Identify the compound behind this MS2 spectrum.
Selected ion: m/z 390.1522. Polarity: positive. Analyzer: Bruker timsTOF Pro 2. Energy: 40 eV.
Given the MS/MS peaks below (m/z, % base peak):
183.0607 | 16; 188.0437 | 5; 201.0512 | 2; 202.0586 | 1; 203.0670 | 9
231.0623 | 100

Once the [M+H]+ adduct is accounted for, M = 390.1522 - 1.0073 = 389.1449 Da.
109 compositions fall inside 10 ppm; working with C21H21F2NO4 (+2.7 ppm; RDBE 11).
Main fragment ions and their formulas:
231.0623 C14H9F2O+, loss of C7H13NO3
203.0670 C13H9F2+, loss of C8H13NO4
188.0437 C12H6F2+, loss of C9H16NO4
183.0607 C13H8F+, loss of C8H14FNO4
Fragment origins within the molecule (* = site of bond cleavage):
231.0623 *C(=O)c1ccc(-c2ccc(F)cc2C)c(F)c1
203.0670 *c1ccc(-c2ccc(F)cc2C)c(F)c1
188.0437 *c1ccc(-c2ccc(F)cc2*)c(F)c1
Our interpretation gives 2-(1-{2,4'-difluoro-2'-methyl-[1,1'-biphenyl]-4-yl}-N-(oxan-4-yl)formamido)acetic acid (C21H21F2NO4): Cc1cc(F)ccc1-c1ccc(C(=O)N(CC(=O)O)C2CCOCC2)cc1F
